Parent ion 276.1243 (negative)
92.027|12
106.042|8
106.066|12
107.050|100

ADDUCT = [M-H]-
FORMULA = C15H19NO4
RDBE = 7
SMILES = Cc1cccc(OC(C)C(=O)N2CCC(C(=O)O)C2)c1
INSTRUMENT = Bruker timsTOF Pro 2
COLLISION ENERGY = 60 eV
CCS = 180.2
